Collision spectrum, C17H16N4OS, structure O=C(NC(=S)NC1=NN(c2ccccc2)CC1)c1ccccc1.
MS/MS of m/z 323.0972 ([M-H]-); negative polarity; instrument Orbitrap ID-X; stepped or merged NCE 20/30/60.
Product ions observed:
+++, above 30% of base peak: m/z 120.045 [C7H6NO-] 145.040 323.097 [C17H15N4OS-]
++, 5-30%: m/z 41.998 [CNO-] 57.975 [CNS-] 264.114
+, below 5%: m/z 160.087 [C9H10N3-] 185.083
